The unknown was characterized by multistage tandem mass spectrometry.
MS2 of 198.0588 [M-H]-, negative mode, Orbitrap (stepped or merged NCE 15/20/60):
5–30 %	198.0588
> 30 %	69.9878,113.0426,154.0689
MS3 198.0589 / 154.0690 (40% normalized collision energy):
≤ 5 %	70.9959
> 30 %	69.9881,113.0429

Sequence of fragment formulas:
C9H12NO2S-, minus CO2 gives C8H12NS-
FORMULA: C9H13NO2S
SMILES: Cc1nc(CC(C)C)c(C(=O)O)s1
